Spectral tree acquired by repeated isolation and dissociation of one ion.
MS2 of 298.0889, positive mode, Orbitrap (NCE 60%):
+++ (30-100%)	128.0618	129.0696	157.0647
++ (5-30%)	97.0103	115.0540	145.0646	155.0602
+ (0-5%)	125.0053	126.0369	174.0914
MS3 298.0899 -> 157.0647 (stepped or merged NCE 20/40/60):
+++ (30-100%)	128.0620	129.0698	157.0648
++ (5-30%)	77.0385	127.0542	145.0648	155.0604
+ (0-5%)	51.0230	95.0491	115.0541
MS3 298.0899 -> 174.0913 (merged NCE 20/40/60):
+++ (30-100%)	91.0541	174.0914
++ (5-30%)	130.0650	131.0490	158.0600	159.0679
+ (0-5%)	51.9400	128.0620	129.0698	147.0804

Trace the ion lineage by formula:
C17H16NO2S+ -(C6H7NOS)-> C11H9O+
C17H16NO2S+ -(C6H4OS)-> C11H12NO+
1. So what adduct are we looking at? [M+H-H2O]+
2. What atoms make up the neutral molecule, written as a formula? C17H17NO3S
3. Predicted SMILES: O=C(Cc1cccs1)NCCC(O)c1cc2ccccc2o1
